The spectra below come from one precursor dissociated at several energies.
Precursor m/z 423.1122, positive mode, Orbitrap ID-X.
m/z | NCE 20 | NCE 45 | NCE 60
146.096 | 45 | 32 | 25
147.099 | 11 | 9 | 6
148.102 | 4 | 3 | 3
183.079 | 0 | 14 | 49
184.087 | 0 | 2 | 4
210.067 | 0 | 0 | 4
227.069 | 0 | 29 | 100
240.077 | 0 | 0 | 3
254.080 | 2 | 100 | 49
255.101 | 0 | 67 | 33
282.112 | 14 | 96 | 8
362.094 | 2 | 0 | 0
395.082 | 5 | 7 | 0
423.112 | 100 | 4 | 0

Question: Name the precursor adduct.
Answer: [M+H]+
Question: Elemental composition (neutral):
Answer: C21H18N4O4S
Question: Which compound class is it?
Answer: Organoheterocyclic compounds > Pyridines and derivatives > Bipyridines and oligopyridines
Question: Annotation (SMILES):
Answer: c1(-c2ccc3ncc(C(=O)OCC)n3c2)cncc(NS(=O)(=O)c2ccccc2)c1
